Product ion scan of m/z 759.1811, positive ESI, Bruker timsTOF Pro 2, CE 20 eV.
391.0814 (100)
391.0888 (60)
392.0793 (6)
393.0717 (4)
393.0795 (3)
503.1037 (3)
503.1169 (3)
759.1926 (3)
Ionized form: [2M+Na]+. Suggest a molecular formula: C18H16N4O3S.
